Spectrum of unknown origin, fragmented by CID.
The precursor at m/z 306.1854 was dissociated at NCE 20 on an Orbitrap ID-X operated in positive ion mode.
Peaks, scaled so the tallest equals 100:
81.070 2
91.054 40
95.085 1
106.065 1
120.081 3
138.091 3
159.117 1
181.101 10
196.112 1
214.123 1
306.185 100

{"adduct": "[M+H]+", "neutral_mass": "305.1780", "diagnostic_ions": "91.054 = benzyl/tropylium", "formula": "C21H23NO", "rdbe": "11", "groups": "amide, benzene ring", "smiles": "c1ccccc1CN(Cc1ccccc1)C(=O)C1CC=CCC1"}
